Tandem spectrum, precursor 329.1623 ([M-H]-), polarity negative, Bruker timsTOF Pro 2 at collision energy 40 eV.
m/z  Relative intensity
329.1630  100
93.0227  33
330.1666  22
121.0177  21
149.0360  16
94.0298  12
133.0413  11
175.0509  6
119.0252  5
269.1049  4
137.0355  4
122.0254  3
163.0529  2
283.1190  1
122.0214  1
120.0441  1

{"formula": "C17H22N4O3", "smiles": "CCOCC1CN(C(=O)c2ccc(O)nc2)CC1c1cnn(C)c1"}
